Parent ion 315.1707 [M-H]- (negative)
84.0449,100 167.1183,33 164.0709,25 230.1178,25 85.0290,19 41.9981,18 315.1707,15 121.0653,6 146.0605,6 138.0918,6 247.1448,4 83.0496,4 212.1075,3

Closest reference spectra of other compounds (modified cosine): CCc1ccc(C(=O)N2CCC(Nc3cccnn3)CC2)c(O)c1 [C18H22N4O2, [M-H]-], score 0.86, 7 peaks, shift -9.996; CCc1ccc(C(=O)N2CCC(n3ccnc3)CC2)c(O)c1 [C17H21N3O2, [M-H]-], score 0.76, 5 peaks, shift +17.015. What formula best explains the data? C18H24N2O3. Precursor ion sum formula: C18H23N2O3-. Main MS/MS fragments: 167.1183 C9H15N2O-, 164.0709 C9H10NO2-, 84.0449 C4H6NO-. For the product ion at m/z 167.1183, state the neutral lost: C9H8O2. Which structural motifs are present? amide; phenol; benzene ring; piperidine. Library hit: N-[1-(5-ethyl-2-hydroxybenzoyl)piperidin-4-yl]cyclopropanecarboxamide. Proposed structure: CCc1ccc(O)c(C(=O)N2CCC(NC(=O)C3CC3)CC2)c1. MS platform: Orbitrap ID-X. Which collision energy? NCE 45.
